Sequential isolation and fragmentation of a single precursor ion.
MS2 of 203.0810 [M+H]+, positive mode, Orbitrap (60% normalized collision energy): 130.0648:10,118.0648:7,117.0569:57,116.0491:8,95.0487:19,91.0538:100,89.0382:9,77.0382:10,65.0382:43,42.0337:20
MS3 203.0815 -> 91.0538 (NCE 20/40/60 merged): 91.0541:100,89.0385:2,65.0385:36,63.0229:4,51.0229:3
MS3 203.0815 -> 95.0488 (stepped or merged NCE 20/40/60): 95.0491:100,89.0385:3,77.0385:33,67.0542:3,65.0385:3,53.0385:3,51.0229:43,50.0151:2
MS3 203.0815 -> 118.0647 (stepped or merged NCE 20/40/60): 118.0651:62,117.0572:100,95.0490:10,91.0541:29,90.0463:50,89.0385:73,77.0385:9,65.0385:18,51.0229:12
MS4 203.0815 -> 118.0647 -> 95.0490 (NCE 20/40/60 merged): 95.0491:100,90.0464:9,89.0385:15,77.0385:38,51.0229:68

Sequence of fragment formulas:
C11H11N2O2+ -(C5H4N2O)-> C6H7O+
Q: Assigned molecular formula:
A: C11H10N2O2
Q: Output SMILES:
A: Cc1ccnn1-c1ccc(C(=O)O)cc1
